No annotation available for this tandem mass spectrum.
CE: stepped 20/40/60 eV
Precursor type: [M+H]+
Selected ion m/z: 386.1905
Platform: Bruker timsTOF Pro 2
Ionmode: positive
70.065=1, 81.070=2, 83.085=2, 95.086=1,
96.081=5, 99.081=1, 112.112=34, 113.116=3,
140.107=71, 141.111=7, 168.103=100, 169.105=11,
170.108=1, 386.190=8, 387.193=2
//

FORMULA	C21H27N3O2S
SMILES	Cc1nc(-c2ccc(CCNC(=O)CN3CCCCCCC3=O)cc2)cs1
